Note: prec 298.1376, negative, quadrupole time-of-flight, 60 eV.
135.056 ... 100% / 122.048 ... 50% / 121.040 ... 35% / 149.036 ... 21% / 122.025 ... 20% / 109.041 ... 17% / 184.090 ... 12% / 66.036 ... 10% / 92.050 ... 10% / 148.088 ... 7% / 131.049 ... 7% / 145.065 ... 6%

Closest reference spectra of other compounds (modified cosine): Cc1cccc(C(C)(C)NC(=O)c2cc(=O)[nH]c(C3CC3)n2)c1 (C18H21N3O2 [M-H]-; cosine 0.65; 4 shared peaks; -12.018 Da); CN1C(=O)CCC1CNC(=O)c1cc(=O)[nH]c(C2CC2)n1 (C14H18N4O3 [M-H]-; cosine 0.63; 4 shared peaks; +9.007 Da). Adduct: [M-H]-. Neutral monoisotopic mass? 299.1445. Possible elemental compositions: C14H19F2N3O2 (+1.1 ppm), C9H20ClF2N7 (+4.0 ppm), C7H16F3N9O (+6.3 ppm), C9H22FN5O3S (+7.1 ppm), C8H22ClN7O3 (-8.0 ppm); 22 CHNOPSFCl formulas within 10 ppm. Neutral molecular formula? C14H19F2N3O2. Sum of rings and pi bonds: 6. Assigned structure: Cc1noc(C2CC2)c1NC(=O)N1CCCC(F)(F)CC1.
